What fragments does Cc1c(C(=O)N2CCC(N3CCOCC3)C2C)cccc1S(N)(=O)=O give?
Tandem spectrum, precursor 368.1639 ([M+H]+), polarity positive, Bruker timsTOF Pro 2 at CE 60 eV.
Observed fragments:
faint, up to 5%: 79.055 [C6H7+], 94.065 [C6H8N+], 182.992
moderate, 5 to 30%: 97.011, 103.018, 109.011 [C6H5S+], 125.006 [C6H5OS+], 133.029, 134.006, 178.980 [C8H3O3S+]
intense, over 30%: 77.039 [C6H5+], 89.039 [C7H5+], 104.050 [C7H6N+], 105.034 [C7H5O+], 117.034 [C8H5O+], 122.061 [C7H8NO+], 123.045, 153.001 [C7H5O2S+], 180.996 [C8H5O3S+], 198.023 [C8H8NO3S+]
